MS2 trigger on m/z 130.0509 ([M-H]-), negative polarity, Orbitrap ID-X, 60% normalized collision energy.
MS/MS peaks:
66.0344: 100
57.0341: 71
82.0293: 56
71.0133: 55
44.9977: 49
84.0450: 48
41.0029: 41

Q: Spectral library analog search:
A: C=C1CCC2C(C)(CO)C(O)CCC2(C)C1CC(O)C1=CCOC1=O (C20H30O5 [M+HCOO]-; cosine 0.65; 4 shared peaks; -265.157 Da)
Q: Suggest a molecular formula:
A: C5H9NO3
Q: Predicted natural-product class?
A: Amino acids and Peptides; Small peptides
Q: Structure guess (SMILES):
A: O=C(O)C1CC(O)CN1
Q: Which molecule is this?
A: cis-4-Hydroxy-D-proline
Q: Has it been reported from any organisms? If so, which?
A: Vicia faba, Caenorhabditis elegans, Homo sapiens
